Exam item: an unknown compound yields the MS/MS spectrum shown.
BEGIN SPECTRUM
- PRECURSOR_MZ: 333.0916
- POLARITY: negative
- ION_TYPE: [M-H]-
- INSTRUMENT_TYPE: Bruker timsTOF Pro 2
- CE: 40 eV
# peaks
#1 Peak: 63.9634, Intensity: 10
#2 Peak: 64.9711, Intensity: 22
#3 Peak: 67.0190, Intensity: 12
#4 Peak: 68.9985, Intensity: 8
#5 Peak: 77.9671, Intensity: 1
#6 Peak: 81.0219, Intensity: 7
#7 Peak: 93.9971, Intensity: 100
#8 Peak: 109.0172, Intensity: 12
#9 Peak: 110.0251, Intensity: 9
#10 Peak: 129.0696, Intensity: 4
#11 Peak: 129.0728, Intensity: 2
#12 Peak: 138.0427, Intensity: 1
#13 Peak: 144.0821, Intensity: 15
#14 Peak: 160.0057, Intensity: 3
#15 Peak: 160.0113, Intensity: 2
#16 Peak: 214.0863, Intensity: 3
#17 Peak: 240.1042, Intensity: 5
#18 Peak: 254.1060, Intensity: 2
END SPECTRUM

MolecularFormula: C16H18N2O4S
Predicted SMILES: CNS(=O)(=O)c1cc(C(=O)NC2CCc3c(C)cccc32)co1
